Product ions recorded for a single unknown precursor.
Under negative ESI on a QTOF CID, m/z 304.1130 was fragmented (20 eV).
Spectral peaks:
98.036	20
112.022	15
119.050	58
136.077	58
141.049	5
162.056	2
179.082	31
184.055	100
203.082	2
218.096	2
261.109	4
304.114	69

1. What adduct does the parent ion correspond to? [M-H]-
2. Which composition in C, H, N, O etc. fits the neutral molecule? C15H19N3O2S
3. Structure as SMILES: CCc1cnc(CNC(=O)NCCc2ccc(O)cc2)s1
